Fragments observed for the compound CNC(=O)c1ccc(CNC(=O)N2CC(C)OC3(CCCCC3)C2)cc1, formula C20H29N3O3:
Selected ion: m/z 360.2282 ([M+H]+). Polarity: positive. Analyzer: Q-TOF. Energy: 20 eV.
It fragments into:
76.076 13, 148.077 5 <C9H10NO+>, 165.103 23 <C9H13N2O+>, 170.155 90 <C10H20NO+>, 235.088 3, 249.143 2, 266.150 27 <C13H20N3O3+>, 360.229 100 <C20H30N3O3+>
Collision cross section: 196.5
